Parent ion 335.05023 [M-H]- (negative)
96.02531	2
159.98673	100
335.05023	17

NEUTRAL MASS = 336.0580
FORMULA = C15H13FN2O4S
SMILES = O=C(O)C1Cc2ccccc2CN1S(=O)(=O)c1cncc(F)c1
NAME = (3S)-2-[(5-fluoropyridin-3-yl)sulfonyl]-1,2,3,4-tetrahydroisoquinoline-3-carboxylic acid
INSTRUMENT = Orbitrap ID-X
COLLISION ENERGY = NCE 15
